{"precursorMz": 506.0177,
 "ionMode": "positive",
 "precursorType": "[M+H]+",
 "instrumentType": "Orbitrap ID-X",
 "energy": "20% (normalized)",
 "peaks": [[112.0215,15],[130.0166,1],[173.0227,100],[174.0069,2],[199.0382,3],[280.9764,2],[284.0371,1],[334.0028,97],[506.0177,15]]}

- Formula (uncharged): C17H12Cl2F3N7O2S
- Compound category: Diazines / Pyrimidines and pyrimidine derivatives
- Suggested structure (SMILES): CC(NC(=O)c1ncnc(N)c1Cl)c1ncc(C(=O)Nc2cc(C(F)(F)F)c(Cl)cn2)s1
